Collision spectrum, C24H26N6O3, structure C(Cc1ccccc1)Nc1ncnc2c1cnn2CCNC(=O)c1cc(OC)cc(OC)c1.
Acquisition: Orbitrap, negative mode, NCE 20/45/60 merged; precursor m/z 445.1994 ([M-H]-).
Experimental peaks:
ABUNDANT [>30%]: [134.0464 [C5H4N5-] 148.0620 [C6H6N5-] 238.1088 [C13H12N5-] 445.1993]
LESS ABUNDANT [5-30%]: [91.0546 [C7H7-] 146.0464 [C6H4N5-] 341.1358 [C16H17N6O3-]]
LOW ABUNDANCE [<5%]: [107.0357 160.0618 [C7H6N5-] 166.0501 [C8H8NO3-] 192.0655 [C10H10NO3-]]
